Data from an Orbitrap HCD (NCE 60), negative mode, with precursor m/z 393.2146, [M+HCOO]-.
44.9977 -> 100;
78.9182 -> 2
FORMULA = C18H28N4O3
GROUPS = amide; alcohol; piperidine
SMILES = O=C(C(O)C1CCOCC1)N1CCC(c2nnc3n2CCCC3)CC1
